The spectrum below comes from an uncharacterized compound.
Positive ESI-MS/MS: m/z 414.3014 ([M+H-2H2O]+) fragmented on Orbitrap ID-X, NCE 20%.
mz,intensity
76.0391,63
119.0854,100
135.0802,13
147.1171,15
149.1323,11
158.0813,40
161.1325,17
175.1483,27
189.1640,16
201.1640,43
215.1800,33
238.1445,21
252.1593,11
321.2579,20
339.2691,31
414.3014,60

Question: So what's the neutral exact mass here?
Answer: 449.3141
Question: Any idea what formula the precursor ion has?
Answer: C26H40NO3+
Question: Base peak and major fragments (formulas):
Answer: 201.1640 C15H21+, 119.0854 C9H11+, 76.0391 C2H6NO2+
Question: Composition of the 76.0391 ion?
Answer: C2H6NO2+
Question: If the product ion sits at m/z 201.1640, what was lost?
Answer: C11H19NO3
Question: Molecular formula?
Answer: C26H43NO5
Question: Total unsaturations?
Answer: 6
Question: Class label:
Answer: Lipids and lipid-like molecules > Steroids and steroid derivatives > Bile acids, alcohols and derivatives
Question: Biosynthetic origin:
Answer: Terpenoids > Steroids
Question: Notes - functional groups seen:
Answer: carboxylic acid; amide; alcohol; steroid-type tetracycle
Question: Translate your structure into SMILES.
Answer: CC(CCC(=O)NCC(=O)O)C1CCC2C3C(O)CC4CC(O)CCC4(C)C3CCC12C
Question: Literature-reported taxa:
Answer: Homo sapiens
